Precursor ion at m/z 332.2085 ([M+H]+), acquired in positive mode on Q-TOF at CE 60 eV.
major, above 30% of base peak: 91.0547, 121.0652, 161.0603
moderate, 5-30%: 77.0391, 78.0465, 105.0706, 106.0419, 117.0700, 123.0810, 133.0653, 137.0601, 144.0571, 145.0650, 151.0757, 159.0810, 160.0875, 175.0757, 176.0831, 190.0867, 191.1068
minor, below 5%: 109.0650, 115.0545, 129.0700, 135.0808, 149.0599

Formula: C17H25N5O2
Groups: methoxy, tertiary amine, benzene ring, pyrrolidine
Smiles: c1(OC)ccc(OC)cc1C1CCCN1Cc1nnnn1CCC
Name: 5-{[2-(2,5-dimethoxyphenyl)pyrrolidin-1-yl]methyl}-1-propyl-1H-1,2,3,4-tetrazole
